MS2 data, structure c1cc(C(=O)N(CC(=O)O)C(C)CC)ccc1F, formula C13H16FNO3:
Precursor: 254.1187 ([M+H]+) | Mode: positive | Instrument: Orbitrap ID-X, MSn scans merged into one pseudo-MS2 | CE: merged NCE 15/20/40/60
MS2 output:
• Mz 65.0385 Int 45 "C5H5+"
• Mz 74.0150 Int 113 "C6H2+"
• Mz 75.0228 Int 624 "C6H3+"
• Mz 86.0962 Int 437 "C5H12N+"
• Mz 93.0334 Int 27 "C6H5O+"
• Mz 95.0291 Int 95 "C6H4F+"
• Mz 113.0395 Int 432
• Mz 123.0239 Int 1000 "C7H4FO+"
• Mz 198.0561 Int 69 "C9H9FNO3+"
• Mz 254.1189 Int 50 "C13H17FNO3+"
